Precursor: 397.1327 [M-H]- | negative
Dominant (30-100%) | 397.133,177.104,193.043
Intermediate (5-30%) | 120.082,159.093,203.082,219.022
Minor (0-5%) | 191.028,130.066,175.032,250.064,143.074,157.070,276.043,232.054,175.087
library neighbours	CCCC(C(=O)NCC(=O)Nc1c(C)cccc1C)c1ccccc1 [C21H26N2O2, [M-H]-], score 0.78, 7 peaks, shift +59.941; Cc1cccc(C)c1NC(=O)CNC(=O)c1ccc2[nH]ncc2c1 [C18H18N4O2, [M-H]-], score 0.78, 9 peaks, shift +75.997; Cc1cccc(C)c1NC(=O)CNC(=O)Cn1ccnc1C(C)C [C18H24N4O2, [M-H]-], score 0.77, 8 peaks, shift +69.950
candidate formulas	C22H23ClN2O3 (+0.6 ppm), C11H24FN8O3PS (-3.5 ppm), C14H27ClF4N2O2S (-4.6 ppm), C16H30O7S2 (-8.3 ppm); 151 CHNOPSFCl formulas within 10 ppm
formula	C22H23ClN2O3
fragments	193.043 C11H10ClO-; 177.104 C10H13N2O-; 120.082 C8H10N-
smiles	Cc1cccc(C)c1NC(=O)CNC(=O)C1CC12CCOc1ccc(Cl)cc12
instrument	Bruker timsTOF Pro 2
collision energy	stepped 20/40/60 eV
ccs	201.5
